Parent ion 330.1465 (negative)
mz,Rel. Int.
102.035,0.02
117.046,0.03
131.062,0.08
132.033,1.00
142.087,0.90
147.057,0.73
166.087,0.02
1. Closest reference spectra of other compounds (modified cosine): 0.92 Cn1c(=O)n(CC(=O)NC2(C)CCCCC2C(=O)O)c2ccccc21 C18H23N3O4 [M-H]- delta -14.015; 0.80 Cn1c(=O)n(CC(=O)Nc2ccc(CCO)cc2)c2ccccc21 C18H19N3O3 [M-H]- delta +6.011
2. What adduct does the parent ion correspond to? [M-H]-
3. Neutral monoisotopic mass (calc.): 331.1532
4. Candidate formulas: C17H21N3O4 (+1.7 ppm), C10H18F5N7 (-1.8 ppm), C13H28F2NO2PS (-2.6 ppm), C15H26FN3S2 (-4.4 ppm), C14H25N3O4S (-8.5 ppm); 44 CHNOPSFCl formulas within 10 ppm
5. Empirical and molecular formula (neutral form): C17H21N3O4
6. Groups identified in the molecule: carboxylic acid; amide; benzene ring; imidazole
7. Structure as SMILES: Cn1c(=O)n(CC(=O)NC2(C(=O)O)CCCCC2)c2ccccc21
8. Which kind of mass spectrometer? Bruker timsTOF Pro 2
9. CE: 60 eV
10. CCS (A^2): 180.7
